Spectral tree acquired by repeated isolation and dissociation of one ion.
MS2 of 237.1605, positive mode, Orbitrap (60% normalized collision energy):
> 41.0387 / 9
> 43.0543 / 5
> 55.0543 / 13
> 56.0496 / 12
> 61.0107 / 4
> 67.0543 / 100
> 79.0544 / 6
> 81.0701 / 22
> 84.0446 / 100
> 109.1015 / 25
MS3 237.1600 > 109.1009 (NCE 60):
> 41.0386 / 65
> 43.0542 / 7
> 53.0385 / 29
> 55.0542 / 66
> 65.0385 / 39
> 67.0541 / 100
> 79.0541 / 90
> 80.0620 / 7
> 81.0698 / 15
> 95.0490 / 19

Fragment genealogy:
C13H21N2O2+ -(C5H8N2O2)-> C8H13+
So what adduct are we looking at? [M+H-H2O]+. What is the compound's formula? C13H22N2O3. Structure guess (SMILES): CC1CCCC(O)(CNC(=O)C2CCC(=O)N2)C1.
